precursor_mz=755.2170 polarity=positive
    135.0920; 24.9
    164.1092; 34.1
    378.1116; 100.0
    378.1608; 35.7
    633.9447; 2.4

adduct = [2M+H]+
formula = C17H19N3O5S
smiles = Cn1nccc1C1=CCN(S(=O)(=O)c2ccc(OCC(=O)O)cc2)CC1
instrument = Bruker timsTOF Pro 2
collision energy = 60 eV
ccs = 277.7
